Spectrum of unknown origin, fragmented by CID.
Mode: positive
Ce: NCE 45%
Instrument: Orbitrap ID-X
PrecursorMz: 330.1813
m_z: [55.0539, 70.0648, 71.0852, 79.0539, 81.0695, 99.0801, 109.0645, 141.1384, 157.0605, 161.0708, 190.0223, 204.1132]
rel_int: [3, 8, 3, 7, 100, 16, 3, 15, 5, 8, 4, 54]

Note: [M+H]+ assumed; M = 330.1813 - 1.0073 = 329.1740 Da.
18 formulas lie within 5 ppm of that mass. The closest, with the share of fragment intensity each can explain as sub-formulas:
C18H23N3O3 +0.2 ppm, 98%
C11H23N9OS -1.8 ppm, 96%
C12H24N7O2P +3.4 ppm, 96%
Candidate C18H23N3O3 preferred (+0.2 ppm, RDBE 9); candidates such as C11H23N9OS achieve the same coverage only with more heteroatom kinds.
Fragment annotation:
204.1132 C11H14N3O+, loss of C7H10O2
161.0708 C9H9N2O+, loss of C9H15NO2
141.1384 C8H17N2+, loss of C10H7NO3
99.0801 C6H11O+, loss of C12H13N3O2
81.0695 C6H9+, loss of C12H15N3O3
79.0539 C6H7+, loss of C12H17N3O3
70.0648 C4H8N+, loss of C14H16N2O3
Correct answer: CC1(C)CCC(C(=O)N2CCN(c3nc4ccccc4o3)CC2)O1 with formula C18H23N3O3
